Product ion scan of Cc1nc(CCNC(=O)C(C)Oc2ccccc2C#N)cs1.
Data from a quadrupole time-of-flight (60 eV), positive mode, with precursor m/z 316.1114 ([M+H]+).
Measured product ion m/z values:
84.0032 0.50, 85.0110 1.00, 91.0549 0.51, 102.0346 0.32, 113.0302 0.79
120.0452 0.55, 126.0381 0.69, 146.0611 0.43
CCS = 169.8
